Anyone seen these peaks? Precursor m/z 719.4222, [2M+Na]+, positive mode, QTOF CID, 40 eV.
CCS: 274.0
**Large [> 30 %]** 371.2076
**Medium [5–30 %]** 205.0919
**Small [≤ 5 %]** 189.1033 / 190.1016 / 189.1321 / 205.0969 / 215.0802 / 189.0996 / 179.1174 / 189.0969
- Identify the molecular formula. C18H28N4O3
- Please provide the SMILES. COc1c(C)cnc(CNC(=O)NCCN2CCCCCC2=O)c1C
- Which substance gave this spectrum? 3-[(4-methoxy-3,5-dimethylpyridin-2-yl)methyl]-1-[2-(2-oxoazepan-1-yl)ethyl]urea
